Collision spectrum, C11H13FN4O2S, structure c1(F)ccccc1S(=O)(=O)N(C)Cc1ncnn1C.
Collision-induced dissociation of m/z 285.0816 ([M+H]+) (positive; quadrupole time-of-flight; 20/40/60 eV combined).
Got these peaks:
abundant, > 30 %: 285.0827 [C11H14FN4O2S+], 96.0561 [C4H6N3+], 95.0297 [C6H4F+]
less abundant, 5–30 %: 242.0400, 202.0339 [C8H9FNO2S+], 158.9916 [C6H4FO2S+], 75.0234 [C6H3+]
low abundance, ≤ 5 %: 125.0832, 123.0357, 111.0246, 84.0562 [C3H6N3+], 74.0157
CCS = 155.2
